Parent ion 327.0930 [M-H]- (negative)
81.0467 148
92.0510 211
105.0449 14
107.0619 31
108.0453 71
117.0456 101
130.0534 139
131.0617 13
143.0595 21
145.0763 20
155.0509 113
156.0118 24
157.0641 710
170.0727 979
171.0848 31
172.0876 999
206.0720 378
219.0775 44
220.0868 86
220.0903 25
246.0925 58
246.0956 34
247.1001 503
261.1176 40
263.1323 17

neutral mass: 328.0994
formula: C16H16N4O2S
fragments: 172.0876 C10H10N3-; 170.0727 C10H8N3-; 92.0510 C6H6N-; 81.0467 C4H5N2-
name: 6-methyl-N-[3-(1-methyl-1H-imidazol-2-yl)phenyl]pyridine-3-sulfonamide
smiles: c1(-c2nccn2C)cccc(NS(=O)(=O)c2ccc(C)nc2)c1
instrument: Bruker timsTOF Pro 2
collision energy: 60 eV
ccs: 176.6
